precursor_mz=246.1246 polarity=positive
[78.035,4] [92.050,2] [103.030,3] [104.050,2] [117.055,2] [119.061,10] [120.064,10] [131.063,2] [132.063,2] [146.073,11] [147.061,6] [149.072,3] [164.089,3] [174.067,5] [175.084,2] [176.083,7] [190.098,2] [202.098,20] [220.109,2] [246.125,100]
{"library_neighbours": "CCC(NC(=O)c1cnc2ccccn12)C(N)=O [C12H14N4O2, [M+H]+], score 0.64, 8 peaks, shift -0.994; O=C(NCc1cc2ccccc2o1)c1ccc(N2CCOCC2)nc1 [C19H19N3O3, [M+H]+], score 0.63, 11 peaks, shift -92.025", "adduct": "[M+H]+", "neutral_mass": "245.1164", "candidate_formulas": "C8H18F3N3S (-0.1 ppm), C13H15N3O2 (+3.7 ppm), C12H20ClNO2 (-3.8 ppm), C7H17F2N3O4 (-5.7 ppm), C8H16ClN7 (+7.1 ppm); 10 CHNOPSFCl formulas within 10 ppm", "formula": "C13H15N3O2", "name": "6-(morpholin-4-yl)-N-(prop-2-yn-1-yl)pyridine-3-carboxamide", "smiles": "C#CCNC(=O)c1ccc(N2CCOCC2)nc1", "instrument": "Bruker timsTOF Pro 2", "collision_energy": "stepped 20/40/60 eV", "ccs": "162.3"}
